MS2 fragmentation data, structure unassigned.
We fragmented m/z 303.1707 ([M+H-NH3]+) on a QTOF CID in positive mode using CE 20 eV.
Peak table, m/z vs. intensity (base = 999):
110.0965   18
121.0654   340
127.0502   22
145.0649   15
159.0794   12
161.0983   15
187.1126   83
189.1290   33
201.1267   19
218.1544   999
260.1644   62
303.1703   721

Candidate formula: C17H25N3O3. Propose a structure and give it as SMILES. COc1ccc(C2CCCCCN2CCC(=O)NC(N)=O)cc1.
